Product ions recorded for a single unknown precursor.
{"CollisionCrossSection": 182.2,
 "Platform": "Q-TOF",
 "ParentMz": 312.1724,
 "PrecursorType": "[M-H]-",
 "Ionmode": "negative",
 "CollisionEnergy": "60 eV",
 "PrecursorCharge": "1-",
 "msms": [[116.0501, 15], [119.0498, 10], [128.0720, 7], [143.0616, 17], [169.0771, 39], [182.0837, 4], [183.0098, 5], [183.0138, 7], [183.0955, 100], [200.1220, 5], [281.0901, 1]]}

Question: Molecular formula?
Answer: C18H23N3O2
Question: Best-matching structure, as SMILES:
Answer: CCC(NC(=O)CC1CCCO1)c1nc(-c2ccccc2)c[nH]1
